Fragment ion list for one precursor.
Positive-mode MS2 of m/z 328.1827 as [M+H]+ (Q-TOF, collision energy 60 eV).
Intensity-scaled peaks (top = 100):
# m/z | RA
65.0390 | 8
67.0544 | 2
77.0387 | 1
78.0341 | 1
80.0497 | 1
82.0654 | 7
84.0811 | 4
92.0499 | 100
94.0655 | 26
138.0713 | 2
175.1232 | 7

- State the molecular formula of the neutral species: C19H22FN3O
- functional_groups: amide, tertiary amine, benzene ring, pyridine, piperidine, aryl fluoride
- Give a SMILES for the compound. Cc1ccc(NC(=O)C2CCCCN2Cc2cccnc2)c(F)c1
